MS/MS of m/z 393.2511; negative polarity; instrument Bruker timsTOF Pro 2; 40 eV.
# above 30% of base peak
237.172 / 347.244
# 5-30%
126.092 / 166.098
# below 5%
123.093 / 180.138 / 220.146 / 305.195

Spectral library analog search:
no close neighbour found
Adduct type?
[M+HCOO]-
What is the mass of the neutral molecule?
348.2525
Which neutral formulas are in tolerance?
C19H32N4O2 (+1.1 ppm), C18H36O6 (+4.9 ppm), C16H36N4O2S (-8.6 ppm), C14H30F2N8 (-9.3 ppm); 14 CHNOPSFCl formulas within 10 ppm
Formula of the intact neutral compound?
C19H32N4O2
Suggested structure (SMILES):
Cc1nn(C(C)C)cc1C(=O)NC(C)C(C)NC(=O)C1CCCCC1
